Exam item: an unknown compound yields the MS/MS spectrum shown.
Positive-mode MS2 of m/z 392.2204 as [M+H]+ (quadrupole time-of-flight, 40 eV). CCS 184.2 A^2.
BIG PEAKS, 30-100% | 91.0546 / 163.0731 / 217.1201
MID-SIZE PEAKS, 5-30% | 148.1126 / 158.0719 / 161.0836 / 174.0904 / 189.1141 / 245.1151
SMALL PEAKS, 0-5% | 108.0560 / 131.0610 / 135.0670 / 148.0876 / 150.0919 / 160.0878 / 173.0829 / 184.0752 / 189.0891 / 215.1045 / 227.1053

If [M+H]+ is correct, the neutral compound is 392.2204 - 1.0073 = 391.2131 Da.
56 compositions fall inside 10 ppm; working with C21H25N7O (+2.7 ppm; RDBE 13).
What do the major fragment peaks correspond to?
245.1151 C11H13N6O+, loss of C10H13N
217.1201 C10H13N6+, loss of C11H13NO
189.0891 C8H9N6+, loss of C13H17NO
174.0904 C11H12NO+, loss of C10H14N6
163.0731 C6H7N6+, loss of C15H19NO
148.1126 C10H14N+, loss of C11H12N6O
91.0546 C7H7+, loss of C14H19N7O; benzyl/tropylium
Fragment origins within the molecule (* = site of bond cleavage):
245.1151 *C(=O)C1CCN(c2ncnc3c2nnn3C)CC1
217.1201 *C1CCN(c2ncnc3c2nnn3C)CC1
174.0904 *C(=O)N(Cc1ccccc1)C1CC1
148.1126 *N(Cc1ccccc1)C1CC1
This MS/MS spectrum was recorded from Cn1nnc2c(N3CCC(C(=O)N(Cc4ccccc4)C4CC4)CC3)ncnc21, which has the formula C21H25N7O.
